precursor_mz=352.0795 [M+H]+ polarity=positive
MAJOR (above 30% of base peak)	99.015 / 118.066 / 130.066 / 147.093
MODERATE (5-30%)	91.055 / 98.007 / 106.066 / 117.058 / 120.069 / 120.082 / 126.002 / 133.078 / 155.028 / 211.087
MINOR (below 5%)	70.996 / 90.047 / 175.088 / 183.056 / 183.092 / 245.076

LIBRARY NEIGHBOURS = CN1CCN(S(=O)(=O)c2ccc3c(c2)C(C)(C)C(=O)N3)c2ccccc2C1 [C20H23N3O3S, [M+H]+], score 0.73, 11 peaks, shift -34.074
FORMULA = C15H17N3O3S2
FRAGMENTS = 147.093 C9H11N2+; 130.066 C9H8N+; 126.002 C5H4NOS+; 118.066 C8H8N+; 117.058 C8H7N+; 99.015 C4H5NS+; 98.007 C4H4NS+; 91.055 C7H7+
DIAGNOSTIC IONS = 91.055 = benzyl/tropylium
NAME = 1-(1-methanesulfonyl-2,3,4,5-tetrahydro-1H-1,4-benzodiazepin-4-yl)-2-(1,3-thiazol-5-yl)ethan-1-one
SMILES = CS(=O)(=O)N1CCN(C(=O)Cc2cncs2)Cc2ccccc21
INSTRUMENT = Bruker timsTOF Pro 2
COLLISION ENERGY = 60 eV
CCS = 172.9
